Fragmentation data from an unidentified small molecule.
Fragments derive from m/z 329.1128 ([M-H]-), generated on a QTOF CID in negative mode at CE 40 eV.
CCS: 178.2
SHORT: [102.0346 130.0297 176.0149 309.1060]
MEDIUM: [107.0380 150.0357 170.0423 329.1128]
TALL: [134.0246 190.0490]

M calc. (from [M-H]-): 329.1128 + 1.0073 = 330.1201 Da
66 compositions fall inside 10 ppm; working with C15H17F3N2O3 (+2.9 ppm; RDBE 7).
Fragment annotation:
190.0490 C8H7F3NO-, loss of C7H9NO2
170.0423 C8H6F2NO-, loss of C7H10FNO2
150.0357 C8H5FNO-, loss of C7H11F2NO2
134.0246 C7H4NO2-, loss of C8H12F3NO
107.0380 C6H5NO-, loss of C9H11F3NO2
Interpreted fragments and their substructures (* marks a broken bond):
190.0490 *Nc1cccc(OCC(F)(F)F)c1
134.0246 *Oc1cccc(NC(*)=O)c1
107.0380 *Nc1cccc(O*)c1
Answer: C15H17F3N2O3, CN1C(=O)CCCC1C(=O)Nc1cccc(OCC(F)(F)F)c1
